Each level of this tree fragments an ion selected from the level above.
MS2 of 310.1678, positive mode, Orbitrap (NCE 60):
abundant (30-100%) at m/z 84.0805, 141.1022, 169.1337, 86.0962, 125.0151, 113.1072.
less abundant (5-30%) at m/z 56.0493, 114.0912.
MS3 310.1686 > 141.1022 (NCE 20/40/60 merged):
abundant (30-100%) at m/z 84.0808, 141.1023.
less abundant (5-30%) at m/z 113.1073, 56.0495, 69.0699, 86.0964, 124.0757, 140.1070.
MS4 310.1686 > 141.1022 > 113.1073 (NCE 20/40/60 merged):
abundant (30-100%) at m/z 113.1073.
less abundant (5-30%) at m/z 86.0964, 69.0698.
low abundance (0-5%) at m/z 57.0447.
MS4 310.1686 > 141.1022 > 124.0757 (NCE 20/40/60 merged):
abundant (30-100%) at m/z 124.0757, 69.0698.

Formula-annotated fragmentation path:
C16H25ClN3O+ -(C9H12ClN)-> C7H13N2O+ -(CO)-> C6H13N2+
C16H25ClN3O+ -(C9H12ClN)-> C7H13N2O+ -(H3N)-> C7H10NO+
1. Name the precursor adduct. [M+H]+
2. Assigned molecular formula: C16H24ClN3O
3. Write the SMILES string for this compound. NC(CCNCc1ccc(Cl)cc1)C(=O)N1CCCCC1
